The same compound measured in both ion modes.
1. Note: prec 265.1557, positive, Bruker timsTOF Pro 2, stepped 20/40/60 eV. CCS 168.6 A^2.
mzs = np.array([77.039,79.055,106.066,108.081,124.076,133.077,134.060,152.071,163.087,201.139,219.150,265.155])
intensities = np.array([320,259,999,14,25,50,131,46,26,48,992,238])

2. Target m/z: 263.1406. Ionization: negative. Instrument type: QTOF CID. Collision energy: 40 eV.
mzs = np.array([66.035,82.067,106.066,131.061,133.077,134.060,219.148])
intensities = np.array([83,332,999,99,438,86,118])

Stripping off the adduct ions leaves 264.1484 from 265.1557 as [M+H]+, 264.1479 from 263.1406 as [M-H]-.
1. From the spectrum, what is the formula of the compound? C14H20N2O3
2. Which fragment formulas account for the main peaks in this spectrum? from the [M-H]- precursor, 134.060 C8H8NO-; 133.077 C8H9N2-; 131.061 C8H7N2-; 106.066 C7H8N-; 82.067 C5H8N-
3. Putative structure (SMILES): Cc1cc(C)nc(C(=O)NC(CC(C)C)C(=O)O)c1
